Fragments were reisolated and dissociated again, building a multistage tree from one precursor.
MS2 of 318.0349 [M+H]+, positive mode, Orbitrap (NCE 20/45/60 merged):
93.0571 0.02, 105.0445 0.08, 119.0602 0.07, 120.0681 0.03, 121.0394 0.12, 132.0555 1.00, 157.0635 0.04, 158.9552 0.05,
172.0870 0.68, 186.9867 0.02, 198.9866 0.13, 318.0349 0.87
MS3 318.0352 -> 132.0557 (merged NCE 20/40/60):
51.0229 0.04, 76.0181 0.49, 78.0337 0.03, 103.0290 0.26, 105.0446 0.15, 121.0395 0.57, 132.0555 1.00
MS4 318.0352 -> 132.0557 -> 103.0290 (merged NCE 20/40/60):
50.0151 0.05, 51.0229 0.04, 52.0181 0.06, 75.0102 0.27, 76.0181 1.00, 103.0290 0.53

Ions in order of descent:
C13H13BrN5+ -(C6H7BrN2)-> C7H6N3+ -(CH3N)-> C6H3N2+
Best-fit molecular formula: C13H12BrN5. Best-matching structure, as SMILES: N#Cc1ccc(N2CC(Cn3cc(Br)cn3)C2)nc1.
